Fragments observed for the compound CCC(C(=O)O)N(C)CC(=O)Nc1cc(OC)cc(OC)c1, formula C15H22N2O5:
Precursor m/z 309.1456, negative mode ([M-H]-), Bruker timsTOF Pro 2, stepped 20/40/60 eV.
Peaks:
#mz,I,Annotation
309.1457,100,C15H21N2O5-
265.1563,48,C14H21N2O3-
263.1404,3,C14H19N2O3-
223.1093,17,C11H15N2O3-
221.0927,4,C11H13N2O3-
178.0511,7,C9H8NO3-
164.0357,42,C8H6NO3-
163.0275,5,C8H5NO3-
152.0723,19,C8H10NO2-
149.0121,24,
137.0486,19,C7H7NO2-
128.0718,6,C6H10NO2-
122.0248,3,C6H4NO2-
121.0167,3,
112.0771,3,C6H10NO-
94.0299,2,C5H4NO-
CCS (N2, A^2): 177.0
